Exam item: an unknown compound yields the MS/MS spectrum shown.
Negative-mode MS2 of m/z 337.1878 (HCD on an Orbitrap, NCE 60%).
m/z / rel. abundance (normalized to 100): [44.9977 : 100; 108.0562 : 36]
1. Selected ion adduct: [M+HCOO]-
2. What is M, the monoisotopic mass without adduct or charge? 292.1899
3. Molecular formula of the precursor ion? C16H25N4O4-
4. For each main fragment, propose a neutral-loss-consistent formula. 108.0562 C5H6N3-
5. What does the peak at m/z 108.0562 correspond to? C5H6N3-
6. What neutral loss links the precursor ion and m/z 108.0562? C11H19NO4
7. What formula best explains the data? C15H24N4O2
8. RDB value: 6
9. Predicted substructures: amide
10. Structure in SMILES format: CC(Cn1cc(C2CC2)nn1)NC(=O)C1(C)CCCOC1
